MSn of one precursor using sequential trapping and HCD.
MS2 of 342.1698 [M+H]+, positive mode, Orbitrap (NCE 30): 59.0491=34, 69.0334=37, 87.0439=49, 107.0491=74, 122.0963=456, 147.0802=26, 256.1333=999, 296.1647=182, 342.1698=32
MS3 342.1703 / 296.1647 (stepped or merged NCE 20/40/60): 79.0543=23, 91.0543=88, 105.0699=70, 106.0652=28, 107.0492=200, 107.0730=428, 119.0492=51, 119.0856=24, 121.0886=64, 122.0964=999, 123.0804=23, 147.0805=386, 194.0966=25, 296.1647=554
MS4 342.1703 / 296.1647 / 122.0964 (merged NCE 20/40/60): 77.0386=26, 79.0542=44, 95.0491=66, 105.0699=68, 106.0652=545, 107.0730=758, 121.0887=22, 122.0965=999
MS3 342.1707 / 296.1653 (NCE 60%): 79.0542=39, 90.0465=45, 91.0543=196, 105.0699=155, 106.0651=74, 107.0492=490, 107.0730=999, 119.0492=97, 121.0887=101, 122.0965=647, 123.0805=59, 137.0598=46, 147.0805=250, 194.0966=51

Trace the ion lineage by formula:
C20H24NO4+, minus CH2O2 gives C19H22NO2+, minus C11H10O2 gives C8H12N+
- State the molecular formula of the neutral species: C20H23NO4
- Molecule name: Efaproxiral
- Report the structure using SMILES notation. Cc1cc(C)cc(NC(=O)Cc2ccc(OC(C)(C)C(=O)O)cc2)c1
